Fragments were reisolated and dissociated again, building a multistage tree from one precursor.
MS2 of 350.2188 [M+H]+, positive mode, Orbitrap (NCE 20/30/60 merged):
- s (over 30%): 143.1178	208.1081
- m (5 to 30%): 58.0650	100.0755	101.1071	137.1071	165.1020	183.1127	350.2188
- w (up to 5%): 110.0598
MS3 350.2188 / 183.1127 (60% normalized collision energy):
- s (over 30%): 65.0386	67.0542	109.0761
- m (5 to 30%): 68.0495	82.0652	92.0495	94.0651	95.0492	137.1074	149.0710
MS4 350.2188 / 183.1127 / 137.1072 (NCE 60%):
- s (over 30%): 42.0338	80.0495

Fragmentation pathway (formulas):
C17H28N5O3+, minus C8H13N3O gives C9H15N2O2+, minus CH2O2 gives C8H13N2+
{"formula": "C17H27N5O3", "smiles": "C1CN(C(=O)NCc2c(CC)c(CC)n[nH]c2=O)CCCN1C(C)=O"}
